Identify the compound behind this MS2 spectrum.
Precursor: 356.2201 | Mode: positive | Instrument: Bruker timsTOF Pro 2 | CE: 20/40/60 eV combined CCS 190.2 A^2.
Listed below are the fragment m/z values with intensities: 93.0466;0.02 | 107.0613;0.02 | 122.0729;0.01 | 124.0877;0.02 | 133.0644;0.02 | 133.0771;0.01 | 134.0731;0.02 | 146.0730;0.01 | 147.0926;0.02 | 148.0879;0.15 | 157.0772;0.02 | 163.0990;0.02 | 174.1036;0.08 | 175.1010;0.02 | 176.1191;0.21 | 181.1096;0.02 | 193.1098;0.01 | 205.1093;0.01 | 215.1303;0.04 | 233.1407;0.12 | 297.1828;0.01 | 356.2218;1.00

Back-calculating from [M+H]+, 356.2201 - 1.0073 yields a neutral mass of 355.2128 Da.
Mass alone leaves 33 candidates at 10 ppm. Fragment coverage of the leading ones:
C15H26FN7O2 -1.1 ppm, 93%
C18H25N7O +2.2 ppm, 100%
C16H30N5O2P -2.5 ppm, 93%
C15H29N7OS -7.3 ppm, 91%
C18H30FN3OS +9.7 ppm, 94%
C18H30FN3OS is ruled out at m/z 181.1096, a fragment that C18H25N7O explains as C8H13N4O+.
Fragment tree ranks C18H25N7O first (+2.2 ppm, RDBE 10).
Can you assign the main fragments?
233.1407 C12H17N4O+, loss of C6H9N3
215.1303 C12H15N4+, loss of C6H11N3O
176.1191 C10H14N3+, loss of C8H12N4O
174.1036 C10H12N3+, loss of C8H14N4O
148.0879 C8H10N3+, loss of C10H16N4O
Annotated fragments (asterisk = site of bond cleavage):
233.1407 *C1CCN(c2nc(C(=O)NC)nc(C)c2C)C1
174.1036 *c1nc(C)c(C)c(N2CCC(*)C2)n1
The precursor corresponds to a C18H25N7O species with structure CCc1nccc(NC2CCN(c3nc(C(=O)NC)nc(C)c3C)C2)n1.
